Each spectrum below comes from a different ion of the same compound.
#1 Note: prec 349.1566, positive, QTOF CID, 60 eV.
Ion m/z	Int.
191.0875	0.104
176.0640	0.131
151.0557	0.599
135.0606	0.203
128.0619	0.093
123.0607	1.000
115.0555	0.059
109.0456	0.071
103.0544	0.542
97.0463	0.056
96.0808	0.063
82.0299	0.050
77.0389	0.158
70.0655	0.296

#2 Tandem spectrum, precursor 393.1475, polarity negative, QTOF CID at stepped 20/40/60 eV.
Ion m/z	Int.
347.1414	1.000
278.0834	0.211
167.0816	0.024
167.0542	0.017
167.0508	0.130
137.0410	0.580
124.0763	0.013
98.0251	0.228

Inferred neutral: 348.1493 from 349.1566 as [M+H]+, 348.1493 from 393.1475 as [M+HCOO]-
formula	C18H21FN2O4
fragments	from the [M+H]+ precursor, 151.0557 C9H8FO+, 135.0606 C9H8F+, 123.0607 C8H8F+, 103.0544 C8H7+, 70.0655 C4H8N+
smiles	C1OCOc2c(CCNC(=O)C3CC(=O)N(C4CC4)C3)cc(F)cc21
